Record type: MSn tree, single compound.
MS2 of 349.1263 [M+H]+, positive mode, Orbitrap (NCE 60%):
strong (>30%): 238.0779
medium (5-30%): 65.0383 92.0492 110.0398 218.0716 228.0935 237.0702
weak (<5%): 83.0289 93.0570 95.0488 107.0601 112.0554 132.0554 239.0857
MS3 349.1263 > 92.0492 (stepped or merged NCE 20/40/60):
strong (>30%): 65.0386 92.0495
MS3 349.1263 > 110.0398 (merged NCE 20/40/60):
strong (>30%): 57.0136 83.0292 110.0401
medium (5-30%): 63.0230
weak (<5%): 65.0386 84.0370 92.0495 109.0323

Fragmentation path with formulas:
C20H15F2N4+ -(C14H9F2N3)-> C6H6N+
C20H15F2N4+ -(C14H10FN3)-> C6H5FN+
Formula:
C20H14F2N4
Write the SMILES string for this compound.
c1cc(F)ccc1Nc1nc2ccccc2nc1Nc1ccc(F)cc1
Name:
N2,N3-bis(4-fluorophenyl)quinoxaline-2,3-diamine
